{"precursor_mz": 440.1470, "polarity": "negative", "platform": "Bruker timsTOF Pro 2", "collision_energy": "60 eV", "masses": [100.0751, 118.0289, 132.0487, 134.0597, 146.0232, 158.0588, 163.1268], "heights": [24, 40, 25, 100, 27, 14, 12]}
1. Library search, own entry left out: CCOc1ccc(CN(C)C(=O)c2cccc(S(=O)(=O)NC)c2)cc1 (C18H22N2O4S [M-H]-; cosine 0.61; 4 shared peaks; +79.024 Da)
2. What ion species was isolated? [M+HCOO]-
3. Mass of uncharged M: 395.1481
4. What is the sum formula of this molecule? C21H21N3O5
5. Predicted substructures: amide, benzene ring
6. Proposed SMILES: CCCNC(=O)C1CN(C(=O)Cn2c(=O)oc3ccccc32)c2ccccc2O1
